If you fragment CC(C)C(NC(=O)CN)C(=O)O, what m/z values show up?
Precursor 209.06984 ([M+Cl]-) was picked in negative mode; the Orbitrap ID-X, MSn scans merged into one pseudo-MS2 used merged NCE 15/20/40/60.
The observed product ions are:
over 30% | 116.07159 [C5H10NO2-] 129.10322 [C6H13N2O-] 171.07744 173.09293 [C7H13N2O3-]
5 to 30% | 73.04054 [C2H5N2O-] 127.08761 [C6H11N2O-]
up to 5% | 58.02964 [C2H4NO-] 74.02463 [C2H4NO2-] 99.05628 [C4H7N2O-] 125.07197 [C6H9N2O-]
